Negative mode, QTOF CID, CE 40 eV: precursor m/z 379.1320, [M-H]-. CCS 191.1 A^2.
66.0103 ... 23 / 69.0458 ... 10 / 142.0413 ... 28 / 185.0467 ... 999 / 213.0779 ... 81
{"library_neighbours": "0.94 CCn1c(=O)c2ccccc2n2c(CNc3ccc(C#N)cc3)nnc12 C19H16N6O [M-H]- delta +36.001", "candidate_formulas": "C19H17FN6O2 (-1.1 ppm), C13H22ClFN6O4 (+4.6 ppm), C18H30ClFOS2 (-4.7 ppm), C19H22F2N2O2S (+6.0 ppm); 119 CHNOPSFCl formulas within 10 ppm", "formula": "C19H17FN6O2", "fragments": "213.0779 C11H9N4O-; 185.0467 C9H5N4O-", "smiles": "CCn1c(=O)c2ccccc2n2c(CNc3ccc(C(N)=O)c(F)c3)nnc12"}
